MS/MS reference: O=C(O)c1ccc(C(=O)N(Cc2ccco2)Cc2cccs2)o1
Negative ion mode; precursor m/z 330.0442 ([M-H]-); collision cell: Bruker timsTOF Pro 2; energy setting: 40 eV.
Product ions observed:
82.996 = 41; 95.012 = 7; 108.009 = 11; 109.016 = 69; 110.025 = 42; 146.025 = 27; 160.040 = 67; 163.009 = 26; 178.033 = 19; 205.019 = 25; 206.028 = 100; 216.049 = 5
Collision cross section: 178.6
